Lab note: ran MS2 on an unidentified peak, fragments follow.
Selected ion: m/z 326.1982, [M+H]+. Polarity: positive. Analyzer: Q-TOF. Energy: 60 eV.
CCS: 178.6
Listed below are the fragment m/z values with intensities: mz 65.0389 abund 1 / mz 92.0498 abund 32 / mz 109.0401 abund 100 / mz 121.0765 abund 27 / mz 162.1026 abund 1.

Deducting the [M+H]+ adduct from the precursor gives 326.1982 - 1.0073 = 325.1909 Da.
Exam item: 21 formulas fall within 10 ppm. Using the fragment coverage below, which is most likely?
C15H24FN5O2 -1.5 ppm, 100%
C18H23N5O +2.0 ppm, 100%
C16H28N3O2P -3.0 ppm, 100%
C17H28ClN3O -3.6 ppm, 100%
Coverage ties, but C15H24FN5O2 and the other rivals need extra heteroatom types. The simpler C18H23N5O is right (+2.0 ppm; RDBE 10).
Proposed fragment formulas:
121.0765 C7H9N2+, loss of C11H15N3O
109.0401 C5H5N2O+, loss of C13H19N3
92.0498 C6H6N+, loss of C12H18N4O
Fragmentation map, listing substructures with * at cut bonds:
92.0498 *Cc1ccccn1
Output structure Cc1cc(C(=O)N(CCC#N)Cc2ccccn2)nn1C(C)(C)C, formula C18H23N5O.
